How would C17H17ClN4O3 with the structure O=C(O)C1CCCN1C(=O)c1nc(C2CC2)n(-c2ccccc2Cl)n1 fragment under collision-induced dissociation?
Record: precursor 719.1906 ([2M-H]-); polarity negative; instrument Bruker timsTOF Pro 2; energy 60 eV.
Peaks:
{"msms": {"203.0941": [4, "C10H11N4O-"], "218.0485": [6, "C11H9ClN3-"], "277.1090": [24, "C16H13N4O-"], "279.1247": [100, "C16H15N4O-"]}}
CCS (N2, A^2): 251.0
